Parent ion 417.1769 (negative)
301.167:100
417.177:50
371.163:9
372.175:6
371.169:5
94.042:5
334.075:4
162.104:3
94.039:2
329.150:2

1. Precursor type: [M+HCOO]-
2. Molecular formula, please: C17H23F3N4O2
3. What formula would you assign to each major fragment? 371.169 C17H22F3N4O2-; 301.167 C16H21N4O2-
4. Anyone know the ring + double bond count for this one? 7
5. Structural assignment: O=C(C1CCN(c2cnccn2)CC1)N1CCCC(O)(C(F)(F)F)CC1
6. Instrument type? Bruker timsTOF Pro 2
7. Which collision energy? 20/40/60 eV combined
8. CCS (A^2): 192.8
